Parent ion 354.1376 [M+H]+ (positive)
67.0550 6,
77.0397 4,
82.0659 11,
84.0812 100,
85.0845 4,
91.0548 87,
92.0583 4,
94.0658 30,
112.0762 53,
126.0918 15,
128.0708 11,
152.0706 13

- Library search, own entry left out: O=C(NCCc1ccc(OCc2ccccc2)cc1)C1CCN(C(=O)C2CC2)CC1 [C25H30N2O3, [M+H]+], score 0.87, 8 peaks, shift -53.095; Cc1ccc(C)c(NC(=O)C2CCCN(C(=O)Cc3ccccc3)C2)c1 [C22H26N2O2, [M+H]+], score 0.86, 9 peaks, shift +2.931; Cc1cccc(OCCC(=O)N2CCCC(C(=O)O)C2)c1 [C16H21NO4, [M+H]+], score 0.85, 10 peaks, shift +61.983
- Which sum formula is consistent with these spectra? C17H23NO5S
- Key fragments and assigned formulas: 152.0706 C8H10NO2+, 128.0708 C6H10NO2+, 126.0918 C7H12NO+, 112.0762 C6H10NO+, 94.0658 C6H8N+, 91.0548 C7H7+, 84.0812 C5H10N+, 82.0659 C5H8N+
- How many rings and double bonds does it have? 7
- Annotated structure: C(CCc1ccccc1)S(=O)(=O)CC(=O)N1CCCC(C(=O)O)C1
- Assigned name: 1-[2-(3-phenylpropanesulfonyl)acetyl]piperidine-3-carboxylic acid
- Instrument: Bruker timsTOF Pro 2
- Which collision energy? 60 eV
- CCS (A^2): 254.8
